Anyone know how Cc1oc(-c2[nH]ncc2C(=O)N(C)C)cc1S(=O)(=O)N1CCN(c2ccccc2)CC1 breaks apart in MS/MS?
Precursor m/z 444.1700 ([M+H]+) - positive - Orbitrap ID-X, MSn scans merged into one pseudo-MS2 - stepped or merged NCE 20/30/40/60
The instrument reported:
peak 120.0806 / 100 C8H10N+
peak 162.1151 / 37 C10H14N2+
peak 77.0385 / 34 C6H5+
peak 444.1698 / 32 C21H26N5O4S+
peak 159.0916 / 20 C10H11N2+
peak 51.0229 / 18 C4H3+
peak 95.0491 / 16
peak 104.0494 / 15 C7H6N+
peak 105.0572 / 14 C7H7N+
peak 56.0494 / 14 C3H6N+
peak 161.1073 / 12 C10H13N2+
peak 399.1126 / 9 C19H19N4O4S+
peak 160.0994 / 8 C10H12N2+
peak 105.0447 / 6
peak 91.0541 / 6 C7H7+
peak 117.0572 / 5 C8H7N+
peak 118.0650 / 5 C8H8N+
peak 103.0541 / 5 C8H7+
peak 131.0728 / 5 C9H9N+
peak 130.0651 / 5 C9H8N+
